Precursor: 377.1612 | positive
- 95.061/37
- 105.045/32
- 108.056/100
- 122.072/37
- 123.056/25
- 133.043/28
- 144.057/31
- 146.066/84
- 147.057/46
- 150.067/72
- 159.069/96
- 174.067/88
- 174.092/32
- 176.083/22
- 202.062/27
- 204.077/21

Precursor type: [M+H]+. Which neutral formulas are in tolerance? C21H20N4O3 (+1.0 ppm), C15H28ClF3N2OS (-6.3 ppm), C17H16N10O (+8.2 ppm), C18H21F5N2O (-9.3 ppm); 102 CHNOPSFCl formulas within 10 ppm. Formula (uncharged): C21H20N4O3. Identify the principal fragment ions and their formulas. 174.067 C9H8N3O+; 159.069 C8H7N4+; 147.057 C8H7N2O+. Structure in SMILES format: Cn1cc(-n2cc(C(=O)N3Cc4ccc(O)cc4C4(CC4)C3)ccc2=O)cn1. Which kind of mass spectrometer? Bruker timsTOF Pro 2. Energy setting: 60 eV. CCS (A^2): 196.0.
